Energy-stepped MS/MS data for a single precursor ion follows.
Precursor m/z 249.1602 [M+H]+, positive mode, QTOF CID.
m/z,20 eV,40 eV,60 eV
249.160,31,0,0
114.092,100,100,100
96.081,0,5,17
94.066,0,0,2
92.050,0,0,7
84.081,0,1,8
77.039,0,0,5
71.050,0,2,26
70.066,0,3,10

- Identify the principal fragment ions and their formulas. 114.092 C6H12NO+; 96.081 C6H10N+; 71.050 C4H7O+
- Which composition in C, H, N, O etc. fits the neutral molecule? C14H20N2O2
- Any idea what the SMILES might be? O=C(CCN1CCC(O)CC1)Nc1ccccc1
